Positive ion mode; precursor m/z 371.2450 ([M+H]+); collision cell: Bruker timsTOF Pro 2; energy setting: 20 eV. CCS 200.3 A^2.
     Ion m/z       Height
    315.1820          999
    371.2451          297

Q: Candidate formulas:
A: C18H31FN4O3 (-0.8 ppm), C21H30N4O2 (+2.3 ppm), C21H38OS2 (+3.6 ppm), C16H31ClN8 (+4.6 ppm), C21H35FO2S (+9.6 ppm); 36 CHNOPSFCl formulas within 10 ppm
Q: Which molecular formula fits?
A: C21H30N4O2
Q: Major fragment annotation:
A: 315.1820 C17H23N4O2+
Q: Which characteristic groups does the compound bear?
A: amide, pyridine, pyrazole
Q: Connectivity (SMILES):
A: Cc1nn(C(C)(C)C)c2nc(C3CC3)cc(C(=O)NC(C)C3CCCO3)c12
